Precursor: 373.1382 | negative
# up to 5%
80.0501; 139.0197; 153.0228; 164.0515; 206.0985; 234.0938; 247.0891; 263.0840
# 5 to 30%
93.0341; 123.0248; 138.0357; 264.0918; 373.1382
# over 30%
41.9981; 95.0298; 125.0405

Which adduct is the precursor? [M-H]-. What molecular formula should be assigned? C20H20F2N2O3. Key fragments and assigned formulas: 264.0918 C13H13FN2O3-; 247.0891 C13H12FN2O2-; 138.0357 C7H5FNO-; 125.0405 C7H6FO-; 123.0248 C7H4FO-; 95.0298 C6H4F-; 93.0341 C6H5O-; 41.9981 CNO-. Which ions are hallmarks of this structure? 41.9981 = cyanate. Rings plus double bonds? 11. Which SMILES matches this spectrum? O=C(NOCc1ccc(F)cc1)C1CCCN(C(=O)c2ccc(F)cc2)C1. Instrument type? Orbitrap ID-X. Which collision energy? NCE 30.
